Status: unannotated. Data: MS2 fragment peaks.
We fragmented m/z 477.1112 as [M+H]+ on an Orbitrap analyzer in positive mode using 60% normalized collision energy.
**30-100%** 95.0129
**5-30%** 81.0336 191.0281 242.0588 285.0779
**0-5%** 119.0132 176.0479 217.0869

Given [M+H]+, one obtains M = 477.1112 - 1.0073 = 476.1039 Da.
Accurate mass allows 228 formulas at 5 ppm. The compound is C25H20N2O6S (-0.6 ppm, 17 rings plus double bonds).
Fragments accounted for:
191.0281 C9H7N2OS+, loss of C16H14O5
95.0129 C5H3O2+, loss of C20H18N2O4S
Identified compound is 5-(2,5-dimethoxyphenyl)-4-(2-furoyl)-3-hydroxy-1-(6-methyl-1,3-benzothiazol-2-yl)-1,5-dihydro-2H-pyrrol-2-one; C25H20N2O6S; COc1ccc(OC)c(C2C(C(=O)c3ccco3)=C(O)C(=O)N2c2nc3ccc(C)cc3s2)c1
